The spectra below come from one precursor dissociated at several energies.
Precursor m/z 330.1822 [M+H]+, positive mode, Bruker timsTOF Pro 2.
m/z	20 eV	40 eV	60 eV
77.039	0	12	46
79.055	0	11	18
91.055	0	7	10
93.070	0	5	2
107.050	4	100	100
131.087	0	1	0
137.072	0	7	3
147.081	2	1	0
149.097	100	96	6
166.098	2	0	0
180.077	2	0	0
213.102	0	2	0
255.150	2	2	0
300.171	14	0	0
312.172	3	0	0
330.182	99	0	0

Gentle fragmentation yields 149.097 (C10H13O+) as the main ion, while stronger fragmentation makes 107.050 (C7H7O+) the main ion.
{"fragments": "300.171 C17H22N3O2+, 149.097 C10H13O+, 107.050 C7H7O+, 79.055 C6H7+, 77.039 C6H5+", "formula": "C18H23N3O3", "smiles": "CCCOc1cccc(CNC(=O)Cn2cc3c(n2)CCOC3)c1"}
